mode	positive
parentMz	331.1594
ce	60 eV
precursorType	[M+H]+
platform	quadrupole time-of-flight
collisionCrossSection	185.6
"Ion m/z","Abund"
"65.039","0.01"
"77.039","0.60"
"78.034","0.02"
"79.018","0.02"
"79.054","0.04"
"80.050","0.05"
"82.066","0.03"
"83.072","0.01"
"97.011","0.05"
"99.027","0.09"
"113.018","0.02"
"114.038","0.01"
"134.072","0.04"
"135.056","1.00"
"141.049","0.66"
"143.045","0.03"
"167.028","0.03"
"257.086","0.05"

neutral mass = 330.1514
precursor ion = C17H23N4OS+
fragments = 257.086 C13H13N4S+, 141.049 C6H9N2S+, 135.056 C7H7N2O+, 134.072 C7H8N3+
formula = C17H22N4OS
rdbe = 9
groups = amide, pyrazole, thiazole
smiles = CC(C)(C)n1nc(C(=O)Nc2nc3c(s2)CCC3)cc1C1CC1
